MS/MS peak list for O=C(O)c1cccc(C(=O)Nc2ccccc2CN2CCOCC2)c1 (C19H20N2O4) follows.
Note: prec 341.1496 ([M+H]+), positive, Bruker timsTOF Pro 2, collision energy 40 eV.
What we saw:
88.077 5 C4H10NO+
121.029 6 C7H5O2+
132.045 100 C8H6NO+
135.044 6 C8H7O2+
149.024 67 C8H5O3+
180.081 7 C13H10N+
208.077 6 C14H10NO+
210.092 2 C14H12NO+
236.071 41 C15H10NO2+
254.082 20 C15H12NO3+
